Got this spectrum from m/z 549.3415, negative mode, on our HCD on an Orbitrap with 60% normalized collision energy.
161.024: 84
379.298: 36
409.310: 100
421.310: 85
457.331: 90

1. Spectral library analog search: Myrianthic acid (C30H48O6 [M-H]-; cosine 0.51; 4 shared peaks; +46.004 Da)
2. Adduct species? [M+HCOO]-
3. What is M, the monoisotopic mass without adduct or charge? 504.3451
4. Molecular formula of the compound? C30H48O6
5. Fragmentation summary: 457.331 C29H45O4-; 421.310 C29H41O2-; 409.310 C28H41O2-; 379.298 C27H39O-
6. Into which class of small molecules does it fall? Triterpenoids
7. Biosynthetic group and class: Terpenoids > Triterpenoids
8. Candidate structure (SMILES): CC1(C)CCC2(C(=O)O)CCC3(C)C(=CCC4C5(C)CC(O)C(O)C(C)(CO)C5CCC43C)C2C1O
9. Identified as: arjungenin
10. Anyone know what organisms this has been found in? Vochysia divergens, Terminalia engleri, Terminalia chebula and 10 more
